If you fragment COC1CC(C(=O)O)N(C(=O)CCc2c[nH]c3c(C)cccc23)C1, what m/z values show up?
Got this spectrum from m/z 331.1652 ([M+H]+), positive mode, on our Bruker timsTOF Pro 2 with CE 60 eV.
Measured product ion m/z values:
68.0495 -> 10
91.0545 -> 5
100.0769 -> 5
115.0550 -> 6
128.0502 -> 2
129.0585 -> 2
142.0651 -> 7
143.0730 -> 15
144.0815 -> 100
CCS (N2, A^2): 177.4
